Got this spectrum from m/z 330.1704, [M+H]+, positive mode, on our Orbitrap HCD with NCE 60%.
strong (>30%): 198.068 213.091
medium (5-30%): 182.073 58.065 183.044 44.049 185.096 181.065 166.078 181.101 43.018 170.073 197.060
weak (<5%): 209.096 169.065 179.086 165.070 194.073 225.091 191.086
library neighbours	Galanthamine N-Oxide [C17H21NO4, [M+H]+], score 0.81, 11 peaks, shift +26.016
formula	C19H23NO4
class	Amaryllidaceae alkaloids
np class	Alkaloids / Tyrosine alkaloids / Amarylidaceae alkaloids
smiles	COc1ccc2c3c1OC1CC(OC(C)=O)C=CC31CCN(C)C2
name	O-Acetylgalanthamine
main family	Amaryllidaceae
